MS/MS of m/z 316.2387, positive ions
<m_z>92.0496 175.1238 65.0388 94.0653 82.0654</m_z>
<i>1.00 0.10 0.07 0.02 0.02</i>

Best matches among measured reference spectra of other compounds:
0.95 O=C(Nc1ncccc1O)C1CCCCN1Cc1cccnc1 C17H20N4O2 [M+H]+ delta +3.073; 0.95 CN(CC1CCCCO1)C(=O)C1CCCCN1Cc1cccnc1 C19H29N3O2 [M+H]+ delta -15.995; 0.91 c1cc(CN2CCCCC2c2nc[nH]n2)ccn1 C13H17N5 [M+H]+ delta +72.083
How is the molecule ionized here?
[M+H]+
Monoisotopic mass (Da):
315.2311
What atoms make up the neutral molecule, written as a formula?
C19H29N3O
Precursor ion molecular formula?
C19H30N3O+
Fragment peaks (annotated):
175.1238 C11H15N2+, 92.0496 C6H6N+, 65.0388 C5H5+
Predicted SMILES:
CCC1(CNC(=O)C2CCCCN2Cc2cccnc2)CCC1
Instrument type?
Bruker timsTOF Pro 2
Collision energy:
60 eV
Collision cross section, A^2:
183.5
